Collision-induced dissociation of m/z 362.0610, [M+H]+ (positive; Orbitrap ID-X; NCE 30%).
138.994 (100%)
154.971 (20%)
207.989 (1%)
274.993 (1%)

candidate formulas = C16H18ClF2NS2 (0.0 ppm), C18H16ClNO3S (-0.6 ppm), C7H16Cl2F3N5O4 (+1.6 ppm), C14H17FNO5PS (-3.3 ppm); 64 CHNOPSFCl formulas within 5 ppm
formula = C18H16ClNO3S
precursor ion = C18H17ClNO3S+
fragments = 138.994 C7H4ClO+
groups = ester; benzene ring; morpholine; aryl chloride
smiles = O=C(Oc1ccccc1C(=S)N1CCOCC1)c1ccc(Cl)cc1
